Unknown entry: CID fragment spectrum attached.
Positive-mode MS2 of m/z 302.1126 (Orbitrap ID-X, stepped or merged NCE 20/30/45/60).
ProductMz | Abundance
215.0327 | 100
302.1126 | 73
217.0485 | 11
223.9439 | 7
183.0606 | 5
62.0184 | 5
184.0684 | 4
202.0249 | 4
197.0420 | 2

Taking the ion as [M+H]+, the neutral mass is 302.1126 - 1.0073 = 301.1053 Da.
Formula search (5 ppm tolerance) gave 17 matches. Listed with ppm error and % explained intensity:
C10H16ClN7O2 -0.3 ppm, 82%
C10H24ClN3OS2 +1.3 ppm, 93%
C16H16FN3S +1.4 ppm, 95%
C9H24N3O2PS2 +1.9 ppm, 93%
C15H15N3O4 -3.1 ppm, 83%
The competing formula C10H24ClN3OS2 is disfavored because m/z 197.0420, explained by C16H16FN3S as C13H9S+, is not a subformula ion of it.
C16H16FN3S is favoured by the fragmentation data (+1.4 ppm; RDBE 10).
Assigned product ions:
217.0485 C13H10FS+, loss of C3H7N3
215.0327 C13H8FS+, loss of C3H9N3
202.0249 C12H7FS+, loss of C4H10N3
Observed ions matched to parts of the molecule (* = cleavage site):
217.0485 *Cc1ccccc1Sc1ccc(F)cc1
215.0327 *Cc1ccccc1Sc1ccc(F)cc1
202.0249 *c1ccccc1Sc1ccc(F)cc1
Here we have N-(4,5-dihydro-1H-imidazol-2-yl)-N-{2-[(4-fluorophenyl)sulfanyl]benzyl}amine, C16H16FN3S, whose SMILES is Fc1ccc(Sc2ccccc2CNC2=NCCN2)cc1.
